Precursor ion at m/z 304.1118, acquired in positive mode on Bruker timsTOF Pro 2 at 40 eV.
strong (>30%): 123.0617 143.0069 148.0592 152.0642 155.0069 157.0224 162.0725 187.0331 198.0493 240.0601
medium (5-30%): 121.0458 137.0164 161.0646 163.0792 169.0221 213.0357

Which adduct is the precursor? [M+H]+. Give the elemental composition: C14H19ClFNO3. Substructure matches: methoxy; tertiary amine; benzene ring; morpholine; aryl fluoride; aryl chloride. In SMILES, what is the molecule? COC(CN1CCOC(c2ccc(F)cc2Cl)C1)OC. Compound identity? 2-(2-chloro-4-fluorophenyl)-4-(2,2-dimethoxyethyl)morpholine.
